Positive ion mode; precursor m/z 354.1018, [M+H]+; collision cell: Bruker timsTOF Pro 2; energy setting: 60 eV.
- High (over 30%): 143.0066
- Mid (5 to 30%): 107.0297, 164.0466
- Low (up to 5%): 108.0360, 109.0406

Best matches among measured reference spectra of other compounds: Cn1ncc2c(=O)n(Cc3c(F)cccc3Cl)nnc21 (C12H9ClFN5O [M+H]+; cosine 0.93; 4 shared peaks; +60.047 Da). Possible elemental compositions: C16H17ClFN3O3 (+0.8 ppm), C11H22F3NO4S2 (+0.8 ppm), C12H19NO11 (-3.6 ppm), C9H22ClF2N5OS2 (+6.5 ppm), C11H13FN9O2P (+8.9 ppm); 95 CHNOPSFCl formulas within 10 ppm. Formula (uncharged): C16H17ClFN3O3. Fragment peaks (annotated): 143.0066 C7H5ClF+, 108.0360 C7H5F+, 107.0297 C7H4F+. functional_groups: carboxylic acid, amide, benzene ring, pyrazole, aryl fluoride, aryl chloride. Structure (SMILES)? CCCN(Cc1c(F)cccc1Cl)C(=O)c1cc(C(=O)O)nn1C. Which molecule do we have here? 5-{[(2-chloro-6-fluorophenyl)methyl](propyl)carbamoyl}-1-methyl-1H-pyrazole-3-carboxylic acid.
